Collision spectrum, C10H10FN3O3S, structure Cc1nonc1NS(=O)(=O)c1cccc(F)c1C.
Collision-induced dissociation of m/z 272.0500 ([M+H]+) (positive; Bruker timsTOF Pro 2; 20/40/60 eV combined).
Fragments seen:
mass/charge	rel. int.	Ion
83.029	316
89.039	33
109.045	1000	C7H6F+
137.053	28
173.007	551	C7H6FO2S+
215.028	60
272.046	27
